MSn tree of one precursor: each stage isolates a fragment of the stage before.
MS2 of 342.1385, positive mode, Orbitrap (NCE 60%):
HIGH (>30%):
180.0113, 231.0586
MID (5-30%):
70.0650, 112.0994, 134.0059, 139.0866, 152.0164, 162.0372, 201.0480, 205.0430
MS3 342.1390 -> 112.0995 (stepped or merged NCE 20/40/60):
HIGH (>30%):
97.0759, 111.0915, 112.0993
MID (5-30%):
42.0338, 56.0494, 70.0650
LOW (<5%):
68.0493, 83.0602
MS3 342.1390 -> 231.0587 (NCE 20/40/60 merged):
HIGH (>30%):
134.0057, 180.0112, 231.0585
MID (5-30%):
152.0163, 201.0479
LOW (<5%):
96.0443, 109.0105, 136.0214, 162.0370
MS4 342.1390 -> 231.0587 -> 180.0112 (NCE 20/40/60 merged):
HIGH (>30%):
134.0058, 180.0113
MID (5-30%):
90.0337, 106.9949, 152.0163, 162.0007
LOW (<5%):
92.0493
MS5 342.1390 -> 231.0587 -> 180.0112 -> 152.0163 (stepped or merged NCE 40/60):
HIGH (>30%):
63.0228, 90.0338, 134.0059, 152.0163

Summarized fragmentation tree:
C17H20N5OS+ -(C11H8N3OS)-> C6H12N2+
C17H20N5OS+ -(C5H9N3)-> C12H11N2OS+
How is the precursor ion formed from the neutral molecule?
[M+H]+
What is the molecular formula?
C17H19N5OS
Write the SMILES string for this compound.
O=C(c1nc2ccccc2s1)N1CCN(CCn2cccn2)CC1
